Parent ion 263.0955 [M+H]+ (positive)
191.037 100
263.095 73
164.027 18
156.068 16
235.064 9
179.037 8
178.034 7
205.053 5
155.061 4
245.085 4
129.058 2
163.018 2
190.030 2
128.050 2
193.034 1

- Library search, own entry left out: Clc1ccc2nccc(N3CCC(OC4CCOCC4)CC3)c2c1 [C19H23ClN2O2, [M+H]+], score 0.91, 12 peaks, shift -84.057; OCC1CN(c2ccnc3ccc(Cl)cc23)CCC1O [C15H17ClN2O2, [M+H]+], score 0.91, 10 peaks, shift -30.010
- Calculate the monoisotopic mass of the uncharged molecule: 262.0873
- Proposed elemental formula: C14H15ClN2O
- Candidate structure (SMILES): OC1CCN(c2ccnc3cc(Cl)ccc23)CC1
- MS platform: Bruker timsTOF Pro 2
- CE: 40 eV
